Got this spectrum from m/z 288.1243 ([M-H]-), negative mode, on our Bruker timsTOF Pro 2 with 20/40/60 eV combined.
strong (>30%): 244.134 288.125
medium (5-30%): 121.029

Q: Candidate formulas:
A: C16H19NO4 (+0.6 ppm), C11H22F3NO2S (-2.6 ppm), C13H20FNO5 (-3.4 ppm), C9H16F5N5 (-3.5 ppm), C7H18F3N7S (+6.7 ppm); 22 CHNOPSFCl formulas within 10 ppm
Q: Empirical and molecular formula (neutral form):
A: C16H19NO4
Q: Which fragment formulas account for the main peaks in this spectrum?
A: 244.134 C15H18NO2-, 121.029 C7H5O2-
Q: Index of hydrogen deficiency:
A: 8
Q: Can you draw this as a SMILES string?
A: O=C(O)c1ccc(C(=O)N2CCOC3(CCCC3)C2)cc1
